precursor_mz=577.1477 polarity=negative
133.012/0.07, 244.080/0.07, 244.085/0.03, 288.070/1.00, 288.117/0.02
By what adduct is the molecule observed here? [2M-H]-. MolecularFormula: C15H15NO3S. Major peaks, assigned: 288.070 C15H14NO3S-; 244.080 C14H14NOS-; 133.012 C8H5S-. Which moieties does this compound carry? carboxylic acid; amide; benzene ring; piperidine; thiophene. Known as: 1-(1-benzothiophene-3-carbonyl)piperidine-4-carboxylic acid. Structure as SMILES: O=C(O)C1CCN(C(=O)c2csc3ccccc23)CC1. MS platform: Bruker timsTOF Pro 2. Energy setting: 40 eV. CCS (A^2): 239.4.
